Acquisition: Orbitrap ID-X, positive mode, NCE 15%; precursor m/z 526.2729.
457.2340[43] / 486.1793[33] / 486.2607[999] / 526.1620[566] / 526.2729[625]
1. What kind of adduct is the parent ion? [M+H]+
2. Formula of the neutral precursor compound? C27H33F2N7O2
3. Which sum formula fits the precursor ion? C27H34F2N7O2+
4. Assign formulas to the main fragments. 486.2607 C27H32N7O2+; 457.2340 C26H29N6O2+
